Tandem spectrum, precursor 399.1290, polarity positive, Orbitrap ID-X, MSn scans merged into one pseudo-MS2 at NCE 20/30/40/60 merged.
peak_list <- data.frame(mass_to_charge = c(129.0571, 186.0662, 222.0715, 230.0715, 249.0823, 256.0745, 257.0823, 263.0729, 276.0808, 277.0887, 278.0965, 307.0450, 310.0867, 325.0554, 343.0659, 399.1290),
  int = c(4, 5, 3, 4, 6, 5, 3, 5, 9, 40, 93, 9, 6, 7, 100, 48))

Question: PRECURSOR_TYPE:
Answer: [M+H]+
Question: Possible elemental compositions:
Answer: C20H19FN4O2S (+1.1 ppm), C18H24FN2O3PS (-3.0 ppm), C23H24ClO2P (+3.7 ppm); 90 CHNOPSFCl formulas within 5 ppm
Question: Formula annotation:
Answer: C20H19FN4O2S
Question: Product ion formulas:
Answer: 343.0659 C16H12FN4O2S+, 325.0554 C16H10FN4OS+, 277.0887 C16H10FN4+
Question: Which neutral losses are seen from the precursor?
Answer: C4H8 (butene) to 343.0659
Question: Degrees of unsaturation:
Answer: 13
Question: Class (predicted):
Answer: Quinolines and derivatives / Aminoquinolines and derivatives
Question: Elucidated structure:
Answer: CC(C)(C)S(=O)(=O)c1ccc2nccc(Nc3n[nH]c4ccc(F)cc34)c2c1
